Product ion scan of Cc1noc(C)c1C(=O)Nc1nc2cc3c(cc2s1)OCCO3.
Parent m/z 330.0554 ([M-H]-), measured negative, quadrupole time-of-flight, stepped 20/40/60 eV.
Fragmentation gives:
{"msms": [[330.056,100],[178.992,60],[302.026,24],[207.024,23],[150.997,20],[177.013,6],[96.046,3],[274.029,3]]}
